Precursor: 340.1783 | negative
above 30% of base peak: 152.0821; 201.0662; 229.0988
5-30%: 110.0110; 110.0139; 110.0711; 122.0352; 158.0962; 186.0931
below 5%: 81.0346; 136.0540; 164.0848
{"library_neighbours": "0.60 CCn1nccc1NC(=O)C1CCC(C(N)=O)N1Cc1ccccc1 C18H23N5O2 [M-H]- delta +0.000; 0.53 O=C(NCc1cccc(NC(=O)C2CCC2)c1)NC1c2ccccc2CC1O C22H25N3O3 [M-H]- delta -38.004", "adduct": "[M-H]-", "candidate_formulas": "C18H23N5O2 (+1.2 ppm), C12H29Cl2N7 (-1.7 ppm), C15H29F2NO3S (+5.7 ppm), C14H29ClFN3O3 (-7.5 ppm), C18H28FNO2S (+9.1 ppm); 32 CHNOPSFCl formulas within 10 ppm", "formula": "C18H23N5O2", "fragments": "229.0988 C13H13N2O2-, 201.0662 C11H9N2O2-, 152.0821 C7H10N3O-", "smiles": "Cc1c(NC(=O)C2CCC(C(N)=O)N2Cc2ccccc2)cnn1C", "instrument": "Bruker timsTOF Pro 2", "collision_energy": "40 eV", "ccs": "187.8"}
